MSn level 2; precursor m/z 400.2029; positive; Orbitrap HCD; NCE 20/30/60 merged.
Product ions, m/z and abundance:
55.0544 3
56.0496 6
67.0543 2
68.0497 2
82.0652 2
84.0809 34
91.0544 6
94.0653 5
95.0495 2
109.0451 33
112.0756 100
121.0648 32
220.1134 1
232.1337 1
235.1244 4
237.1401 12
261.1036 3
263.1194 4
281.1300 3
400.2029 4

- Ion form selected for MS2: [M+H]+
- Which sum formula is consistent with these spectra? C22H26FN3O3
- SMILES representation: c1(F)ccc(CNC(=O)C2CCN(C(=O)NCc3cccc(OC)c3)CC2)cc1
